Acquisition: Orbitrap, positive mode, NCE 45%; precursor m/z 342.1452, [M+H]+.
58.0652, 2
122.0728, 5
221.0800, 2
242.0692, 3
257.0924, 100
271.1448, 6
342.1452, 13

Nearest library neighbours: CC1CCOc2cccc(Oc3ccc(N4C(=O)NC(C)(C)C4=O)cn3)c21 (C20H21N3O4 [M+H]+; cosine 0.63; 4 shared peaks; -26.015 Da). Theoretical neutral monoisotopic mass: 341.1376. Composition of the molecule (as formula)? C18H19N3O4. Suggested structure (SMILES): CCC1NC(=O)N(c2ccc(Oc3ccc(C)c(OC)c3)nc2)C1=O. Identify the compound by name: AUT1.
